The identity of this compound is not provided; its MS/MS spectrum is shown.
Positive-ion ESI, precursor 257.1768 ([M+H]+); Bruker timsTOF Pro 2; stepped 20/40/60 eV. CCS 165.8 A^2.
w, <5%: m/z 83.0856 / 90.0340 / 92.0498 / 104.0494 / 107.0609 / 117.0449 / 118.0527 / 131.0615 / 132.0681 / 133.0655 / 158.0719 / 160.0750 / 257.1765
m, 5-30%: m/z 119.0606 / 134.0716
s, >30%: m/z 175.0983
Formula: C15H20N4
Smiles: c1(-c2ncn(C)n2)cccc(NC(C)C2CCC2)c1
Name: N-(1-cyclobutylethyl)-3-(1-methyl-1H-1,2,4-triazol-3-yl)aniline
